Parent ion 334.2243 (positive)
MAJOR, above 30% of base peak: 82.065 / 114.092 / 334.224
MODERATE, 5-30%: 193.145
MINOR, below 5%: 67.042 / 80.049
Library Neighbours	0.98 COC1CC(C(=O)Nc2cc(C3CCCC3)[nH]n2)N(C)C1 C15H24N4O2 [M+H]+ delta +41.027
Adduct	[M+H]+
Formula	C17H27N5O2
Fragments	193.145 C10H17N4+, 114.092 C6H12NO+, 82.065 C5H8N+, 67.042 C4H5N+
Name	N-{1-[(2S,4S)-4-methoxy-1-methylpyrrolidine-2-carbonyl]piperidin-4-yl}-N-methylpyridazin-3-amine
Smiles	COC1CC(C(=O)N2CCC(N(C)c3cccnn3)CC2)N(C)C1
Instrument	Bruker timsTOF Pro 2
Collision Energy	20/40/60 eV combined
Ccs	175.4
